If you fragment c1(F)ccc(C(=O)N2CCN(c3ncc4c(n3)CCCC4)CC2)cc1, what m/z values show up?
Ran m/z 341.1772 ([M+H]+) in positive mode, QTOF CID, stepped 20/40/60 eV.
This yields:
tall: 123.025 [C7H4FO+] / 341.179 [C19H22FN4O+] / 95.030 [C6H4F+]. medium: 217.146 / 75.024. short: 176.119 / 74.016 / 166.067 [C9H9FNO+] / 150.103.
CCS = 178.7
